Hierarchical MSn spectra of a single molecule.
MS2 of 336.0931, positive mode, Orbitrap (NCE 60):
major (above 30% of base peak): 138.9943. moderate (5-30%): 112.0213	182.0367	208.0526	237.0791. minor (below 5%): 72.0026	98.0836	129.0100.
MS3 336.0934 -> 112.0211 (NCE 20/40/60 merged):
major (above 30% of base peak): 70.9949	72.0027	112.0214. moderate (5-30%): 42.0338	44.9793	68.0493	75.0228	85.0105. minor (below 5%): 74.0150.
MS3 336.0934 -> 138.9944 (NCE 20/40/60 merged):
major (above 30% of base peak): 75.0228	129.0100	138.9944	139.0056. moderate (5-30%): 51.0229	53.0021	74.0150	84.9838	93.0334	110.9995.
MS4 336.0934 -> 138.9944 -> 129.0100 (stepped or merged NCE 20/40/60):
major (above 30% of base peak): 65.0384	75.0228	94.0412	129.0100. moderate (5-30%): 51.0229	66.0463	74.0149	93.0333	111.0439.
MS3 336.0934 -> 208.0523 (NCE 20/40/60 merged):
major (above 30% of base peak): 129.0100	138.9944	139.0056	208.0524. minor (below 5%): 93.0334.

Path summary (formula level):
C16H19ClN3OS+ -(C11H13ClN2O)-> C5H6NS+
C16H19ClN3OS+ -(C9H15N3S)-> C7H4ClO+
C16H19ClN3OS+ -(C5H8N2S)-> C11H11ClNO+
ADDUCT: [M+H]+
FORMULA: C16H18ClN3OS
SMILES: Cc1csc(CN2CCN(C(=O)c3cccc(Cl)c3)CC2)n1
